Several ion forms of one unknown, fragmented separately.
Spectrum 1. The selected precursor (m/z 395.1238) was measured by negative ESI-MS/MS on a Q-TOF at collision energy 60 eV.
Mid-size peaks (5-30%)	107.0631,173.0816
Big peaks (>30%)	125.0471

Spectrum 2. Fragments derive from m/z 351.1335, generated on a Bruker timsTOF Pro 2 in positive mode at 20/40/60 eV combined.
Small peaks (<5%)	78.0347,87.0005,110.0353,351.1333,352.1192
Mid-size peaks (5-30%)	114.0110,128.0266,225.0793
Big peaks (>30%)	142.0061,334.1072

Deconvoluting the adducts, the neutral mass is 350.1256 from 395.1238 as [M+HCOO]-, 350.1262 from 351.1335 as [M+H]+.
1. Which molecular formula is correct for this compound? C15H19ClN6O2
2. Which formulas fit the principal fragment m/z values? from the [M+HCOO]- precursor, 125.0471 C4H5N4O-
3. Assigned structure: Cn1cc(Cl)cc1C(=O)N1CCC(n2cnc(C(N)=O)c2N)CC1
